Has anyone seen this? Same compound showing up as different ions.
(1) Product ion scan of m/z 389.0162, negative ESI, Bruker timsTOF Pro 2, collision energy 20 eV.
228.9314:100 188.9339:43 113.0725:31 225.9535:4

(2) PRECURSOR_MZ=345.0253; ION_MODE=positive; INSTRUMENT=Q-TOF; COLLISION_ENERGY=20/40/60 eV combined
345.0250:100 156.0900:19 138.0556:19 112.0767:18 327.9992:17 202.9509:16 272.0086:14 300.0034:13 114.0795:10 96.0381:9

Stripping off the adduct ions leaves 344.0180 from 389.0162 as [M+HCOO]-; 344.0180 from 345.0253 as [M+H]+.
Based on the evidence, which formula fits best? C13H14BrFN2O3. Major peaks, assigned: from the [M+HCOO]- precursor, 228.9314 C8H3BrFO2-, 113.0725 C5H9N2O-. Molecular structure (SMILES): N1(C(=O)COc2ccc(Br)cc2F)CCC(C(N)=O)C1.
